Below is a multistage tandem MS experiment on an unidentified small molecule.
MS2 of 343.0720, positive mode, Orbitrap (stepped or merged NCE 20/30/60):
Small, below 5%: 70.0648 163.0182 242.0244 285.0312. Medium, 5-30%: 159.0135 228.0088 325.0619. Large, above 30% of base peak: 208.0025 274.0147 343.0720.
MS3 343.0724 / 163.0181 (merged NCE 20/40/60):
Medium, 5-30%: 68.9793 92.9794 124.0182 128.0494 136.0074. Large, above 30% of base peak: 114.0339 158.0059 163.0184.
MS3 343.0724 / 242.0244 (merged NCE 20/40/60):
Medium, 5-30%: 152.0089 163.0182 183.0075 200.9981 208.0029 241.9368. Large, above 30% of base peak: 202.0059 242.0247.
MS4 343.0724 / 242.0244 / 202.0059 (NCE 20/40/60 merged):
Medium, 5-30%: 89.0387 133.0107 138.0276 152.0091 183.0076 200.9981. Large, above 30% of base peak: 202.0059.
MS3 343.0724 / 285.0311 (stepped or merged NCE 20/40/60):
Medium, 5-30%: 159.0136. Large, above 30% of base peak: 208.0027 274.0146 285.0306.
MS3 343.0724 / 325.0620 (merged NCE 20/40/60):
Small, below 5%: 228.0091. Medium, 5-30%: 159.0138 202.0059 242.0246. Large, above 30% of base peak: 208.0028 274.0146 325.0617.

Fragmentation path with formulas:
C15H14F3N2O2S+, minus C3H6O gives C12H8F3N2OS+
C15H14F3N2O2S+, minus H2O gives C15H12F3N2OS+
ADDUCT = [M+H]+
FORMULA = C15H13F3N2O2S
SMILES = n1c(-c2cccc(C(F)(F)F)c2)csc1C(=O)N1CC(C)(O)C1
